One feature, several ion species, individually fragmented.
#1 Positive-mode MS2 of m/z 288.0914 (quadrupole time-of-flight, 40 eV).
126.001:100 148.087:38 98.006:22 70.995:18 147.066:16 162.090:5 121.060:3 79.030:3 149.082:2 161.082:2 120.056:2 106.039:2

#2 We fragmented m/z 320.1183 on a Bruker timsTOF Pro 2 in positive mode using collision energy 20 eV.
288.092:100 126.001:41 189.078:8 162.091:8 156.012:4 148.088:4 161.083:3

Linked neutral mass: 319.1103 from 288.0914 as [M+H-CH3OH]+, 319.1110 from 320.1183 as [M+H]+
Give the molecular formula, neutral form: C14H17N5O2S. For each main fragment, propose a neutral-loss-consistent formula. from the [M+H-CH3OH]+ precursor, 148.087 C8H10N3+, 147.066 C7H7N4+, 126.001 C5H4NOS+, 98.006 C4H4NS+. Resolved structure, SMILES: COCc1ncsc1C(=O)N1CCN(c2cnccn2)CC1. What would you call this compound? 2-{4-[4-(methoxymethyl)-1,3-thiazole-5-carbonyl]piperazin-1-yl}pyrazine.
